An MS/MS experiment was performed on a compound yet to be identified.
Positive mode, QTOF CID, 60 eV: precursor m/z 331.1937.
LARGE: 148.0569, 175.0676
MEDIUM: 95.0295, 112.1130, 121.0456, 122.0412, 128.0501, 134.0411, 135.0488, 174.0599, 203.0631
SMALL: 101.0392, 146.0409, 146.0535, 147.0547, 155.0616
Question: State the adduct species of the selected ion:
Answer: [M+H]+
Question: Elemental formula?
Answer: C18H23FN4O
Question: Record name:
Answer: 1-[3-(1-aminoethyl)piperidin-1-yl]-2-[1-(4-fluorophenyl)-1H-pyrazol-3-yl]ethan-1-one
Question: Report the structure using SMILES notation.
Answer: CC(N)C1CCCN(C(=O)Cc2ccn(-c3ccc(F)cc3)n2)C1
